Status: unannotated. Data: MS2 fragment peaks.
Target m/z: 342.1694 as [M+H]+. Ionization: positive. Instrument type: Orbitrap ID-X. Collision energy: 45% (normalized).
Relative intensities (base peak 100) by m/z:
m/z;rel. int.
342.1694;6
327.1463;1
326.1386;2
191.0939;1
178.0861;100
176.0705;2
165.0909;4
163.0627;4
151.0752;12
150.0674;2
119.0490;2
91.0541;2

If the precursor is [M+H]+, then M = 342.1694 - 1.0073 = 341.1621 Da.
Formula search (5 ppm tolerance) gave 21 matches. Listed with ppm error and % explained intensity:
C15H24ClN5O2 +0.8 ppm, 98%
C14H24N5O3P +1.3 ppm, 98%
C20H23NO4 -1.7 ppm, 100%
C13H23N7O2S -3.7 ppm, 100%
Tied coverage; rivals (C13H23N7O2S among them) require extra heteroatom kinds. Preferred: C20H23NO4, -1.7 ppm, RDBE 10.
Subformula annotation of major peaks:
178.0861 C10H12NO2+, loss of C10H12O2
165.0909 C10H13O2+, loss of C10H11NO2
163.0627 C9H9NO2+, loss of C11H15O2
151.0752 C9H11O2+, loss of C11H13NO2
Possible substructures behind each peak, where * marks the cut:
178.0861 *C1c2cc(OC)c(O)cc2CCN1*
165.0909 *Cc1ccc(OC)c(OC)c1C*
Confirmed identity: (+)-Corypalmine, C20H23NO4, C1c2ccc(OC)c(OC)c2CN2CCc3cc(O)c(OC)cc3C12
How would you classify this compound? Alkaloids and derivatives / Protoberberine alkaloids and derivatives
